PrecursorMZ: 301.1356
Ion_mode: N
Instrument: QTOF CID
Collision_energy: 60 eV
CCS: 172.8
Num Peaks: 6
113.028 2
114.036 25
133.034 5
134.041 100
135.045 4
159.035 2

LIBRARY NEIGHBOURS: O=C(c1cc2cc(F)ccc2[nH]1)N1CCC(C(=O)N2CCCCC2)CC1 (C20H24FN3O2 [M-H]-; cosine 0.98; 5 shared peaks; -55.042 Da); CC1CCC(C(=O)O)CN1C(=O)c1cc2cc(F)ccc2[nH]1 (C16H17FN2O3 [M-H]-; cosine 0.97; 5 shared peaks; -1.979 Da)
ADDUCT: [M-H]-
FORMULA: C17H19FN2O2
FRAGMENTS: 134.041 C8H5FN-, 133.034 C8H4FN-
RDBE: 9
SMILES: O=C(c1cc2c(F)cccc2[nH]1)N1CCOC2CCCCC21
NAME: 4-(4-fluoro-1H-indole-2-carbonyl)-octahydro-2H-1,4-benzoxazine
